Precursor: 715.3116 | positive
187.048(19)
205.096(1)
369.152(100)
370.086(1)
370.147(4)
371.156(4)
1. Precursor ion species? [2M+Na]+
2. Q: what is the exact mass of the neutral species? 346.1617
3. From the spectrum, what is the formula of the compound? C15H21F3N4O2
4. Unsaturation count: 6
5. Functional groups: methoxy, tertiary amine, urea, pyridine, piperazine, trifluoromethyl
6. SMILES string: COc1cccc(CNC(=O)N2CCN(CC(F)(F)F)C(C)C2)n1
7. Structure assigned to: N-[(6-methoxypyridin-2-yl)methyl]-3-methyl-4-(2,2,2-trifluoroethyl)piperazine-1-carboxamide
8. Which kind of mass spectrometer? Bruker timsTOF Pro 2
9. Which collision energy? 60 eV
10. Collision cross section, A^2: 251.3
